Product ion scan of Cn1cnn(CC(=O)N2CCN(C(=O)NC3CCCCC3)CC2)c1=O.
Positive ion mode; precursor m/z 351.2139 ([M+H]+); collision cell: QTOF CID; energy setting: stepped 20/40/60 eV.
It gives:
87.0917 198 C4H11N2+
99.0922 23 C5H11N2+
112.0509 485 C4H6N3O+
140.0460 42 C5H6N3O2+
183.0888 28 C7H11N4O2+
194.1292 24 C10H16N3O+
208.1201 21 C9H14N5O+
226.1310 999 C9H16N5O2+
351.2145 63 C16H27N6O3+
